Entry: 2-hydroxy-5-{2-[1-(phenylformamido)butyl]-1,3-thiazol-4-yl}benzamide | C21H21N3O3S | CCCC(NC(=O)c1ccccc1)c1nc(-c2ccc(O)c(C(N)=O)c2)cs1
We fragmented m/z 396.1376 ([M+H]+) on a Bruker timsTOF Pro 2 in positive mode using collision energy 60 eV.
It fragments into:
77.0397 63
97.0113 33
105.0342 61
121.0114 50
148.0224 25
175.9936 100
188.0173 22
202.0694 82
216.0122 57
217.0200 30
230.0645 78
258.0592 45
Ion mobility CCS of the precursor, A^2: 199.3
